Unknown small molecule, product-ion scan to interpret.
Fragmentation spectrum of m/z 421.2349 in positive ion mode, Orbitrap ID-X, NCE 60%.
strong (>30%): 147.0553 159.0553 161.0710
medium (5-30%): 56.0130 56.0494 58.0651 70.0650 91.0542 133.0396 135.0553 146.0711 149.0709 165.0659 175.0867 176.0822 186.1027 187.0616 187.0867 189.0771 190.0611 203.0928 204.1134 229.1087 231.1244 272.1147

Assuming [M+H]+, what neutral mass results? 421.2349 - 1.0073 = 420.2276 Da.
How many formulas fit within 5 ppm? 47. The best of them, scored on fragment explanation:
C23H28N6O2 +0.6 ppm, 100%
C20H29FN6O3 -2.1 ppm, 100%
C18H29ClN10 +2.6 ppm, 96%
C21H33N4O3P -3.3 ppm, 100%
C22H33ClN4O2 -3.8 ppm, 96%
Fragment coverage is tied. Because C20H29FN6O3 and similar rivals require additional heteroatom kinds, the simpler C23H28N6O2 is chosen (+0.6 ppm; RDBE 13).
Proposed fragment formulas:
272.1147 C13H14N5O2+, loss of C10H15N
189.0771 C9H9N4O+, loss of C14H20N2O
187.0867 C11H11N2O+, loss of C12H18N4O
175.0867 C10H11N2O+, loss of C13H18N4O
161.0710 C9H9N2O+, loss of C14H20N4O
159.0553 C9H7N2O+, loss of C14H22N4O
147.0553 C8H7N2O+, loss of C15H22N4O
Structural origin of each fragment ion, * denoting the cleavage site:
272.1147 *C(=O)N1CCCN(c2ncccc2-c2nc(*)no2)CC1
147.0553 *N(*)C(=O)NCc1ccccc1
The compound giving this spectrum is N-BENZYL-4-{3-[3-(PROPAN-2-YL)-1,2,4-OXADIAZOL-5-YL]PYRIDIN-2-YL}-1,4-DIAZEPANE-1-CARBOXAMIDE, C23H28N6O2, SMILES CC(C)c1noc(-c2cccnc2N2CCCN(C(=O)NCc3ccccc3)CC2)n1.
